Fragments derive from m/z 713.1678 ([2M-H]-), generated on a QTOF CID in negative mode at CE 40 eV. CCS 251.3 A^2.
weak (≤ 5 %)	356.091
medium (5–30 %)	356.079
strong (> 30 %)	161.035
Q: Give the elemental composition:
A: C18H16ClN3O3
Q: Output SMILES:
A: O=C(CCn1[nH]c(=O)c2ccccc2c1=O)NCc1cccc(Cl)c1
